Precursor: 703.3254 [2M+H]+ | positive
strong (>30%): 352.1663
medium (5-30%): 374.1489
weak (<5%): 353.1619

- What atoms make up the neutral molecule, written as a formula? C20H21N3O3
- How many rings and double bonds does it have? 12
- Instrument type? Bruker timsTOF Pro 2
- Which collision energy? 20 eV
- CCS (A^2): 258.6
